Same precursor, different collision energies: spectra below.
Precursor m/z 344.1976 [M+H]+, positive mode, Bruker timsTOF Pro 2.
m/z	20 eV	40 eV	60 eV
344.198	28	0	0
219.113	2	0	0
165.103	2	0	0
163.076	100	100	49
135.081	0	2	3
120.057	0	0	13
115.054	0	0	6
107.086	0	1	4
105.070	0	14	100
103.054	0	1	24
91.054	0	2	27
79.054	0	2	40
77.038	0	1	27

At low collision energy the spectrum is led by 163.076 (C10H11O2+); at high energy, 105.070 (C8H9+) takes over.
Suggest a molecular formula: C19H25N3O3
Which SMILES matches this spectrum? COc1c(C)cc(C(=O)NC2CCC(Cc3nnc(C)o3)C2)cc1C
Compound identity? 4-methoxy-3,5-dimethyl-N-[(1S,3R)-3-[(5-methyl-1,3,4-oxadiazol-2-yl)methyl]cyclopentyl]benzamide
